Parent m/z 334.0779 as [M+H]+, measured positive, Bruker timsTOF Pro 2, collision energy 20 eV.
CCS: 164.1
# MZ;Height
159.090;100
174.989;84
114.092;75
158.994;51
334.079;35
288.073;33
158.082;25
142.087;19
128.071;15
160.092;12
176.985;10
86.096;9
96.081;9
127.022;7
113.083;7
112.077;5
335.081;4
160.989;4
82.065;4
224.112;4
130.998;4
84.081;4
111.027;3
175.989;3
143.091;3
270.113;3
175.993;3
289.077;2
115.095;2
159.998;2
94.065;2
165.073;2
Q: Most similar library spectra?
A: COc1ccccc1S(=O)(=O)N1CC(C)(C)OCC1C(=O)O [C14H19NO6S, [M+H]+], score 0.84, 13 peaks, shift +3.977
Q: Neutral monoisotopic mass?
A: 333.0705
Q: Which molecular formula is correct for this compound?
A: C13H19NO5S2
Q: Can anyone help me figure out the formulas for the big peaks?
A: 288.073 C12H18NO3S2+, 174.989 C6H7O2S2+, 159.090 C7H13NO3+, 158.994 C6H7OS2+, 158.082 C7H12NO3+, 142.087 C7H12NO2+, 128.071 C6H10NO2+, 114.092 C6H12NO+
Q: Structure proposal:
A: O=C(O)C1COC(C)(C)CN1S(=O)(=O)c1sc(C)cc1C
